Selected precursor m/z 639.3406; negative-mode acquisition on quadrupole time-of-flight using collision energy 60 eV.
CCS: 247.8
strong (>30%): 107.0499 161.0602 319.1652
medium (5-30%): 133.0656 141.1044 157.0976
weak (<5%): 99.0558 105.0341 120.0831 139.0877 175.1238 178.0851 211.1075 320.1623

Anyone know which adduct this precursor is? [2M-H]-. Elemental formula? C17H24N2O4. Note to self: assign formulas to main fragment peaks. 161.0602 C10H9O2-; 157.0976 C7H13N2O2-; 141.1044 C7H13N2O-; 133.0656 C9H9O-; 107.0499 C7H7O-. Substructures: carboxylic acid, amide, tertiary amine, benzene ring, piperazine. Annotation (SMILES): Cc1ccccc1OC(C)C(=O)N1CCN(CCC(=O)O)CC1.
